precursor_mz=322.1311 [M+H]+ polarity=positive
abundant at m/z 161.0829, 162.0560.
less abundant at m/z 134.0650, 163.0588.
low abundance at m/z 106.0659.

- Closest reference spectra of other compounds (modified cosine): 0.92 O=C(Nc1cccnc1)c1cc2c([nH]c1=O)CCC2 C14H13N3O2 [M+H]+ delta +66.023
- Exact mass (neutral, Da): 321.1226
- Which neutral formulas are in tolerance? C16H20ClN3O2 (-1.8 ppm), C17H15N5O2 (+3.9 ppm), C12H23F4NS2 (+9.4 ppm); 44 CHNOPSFCl formulas within 10 ppm
- Proposed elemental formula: C17H15N5O2
- Peak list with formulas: 162.0560 C9H8NO2+, 161.0829 C8H9N4+
- Proposed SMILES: c1cc(-c2nnc[nH]2)ccc1NC(=O)c1cc2c([nH]c1=O)CCC2
- Instrument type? Bruker timsTOF Pro 2
- Collision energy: 40 eV
- Collision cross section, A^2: 184.8
